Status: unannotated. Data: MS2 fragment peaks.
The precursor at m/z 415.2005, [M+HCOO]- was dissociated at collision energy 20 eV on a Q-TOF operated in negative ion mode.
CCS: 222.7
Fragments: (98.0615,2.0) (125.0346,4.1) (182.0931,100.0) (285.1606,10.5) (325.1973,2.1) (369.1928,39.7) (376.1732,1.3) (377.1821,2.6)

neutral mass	370.2005
precursor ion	C21H27N4O5-
fragments	369.1928 C20H25N4O3-; 285.1606 C17H21N2O2-; 182.0931 C8H12N3O2-; 125.0346 C5H5N2O2-
neutral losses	CH2O2 (formic acid from the adduct) to 369.1928
formula	C20H26N4O3
rdbe	10
groups	urea; benzene ring; morpholine
smiles	Cc1nnc(C2CN(C(=O)NC3CC(c4ccccc4C)C3)CC(C)O2)o1
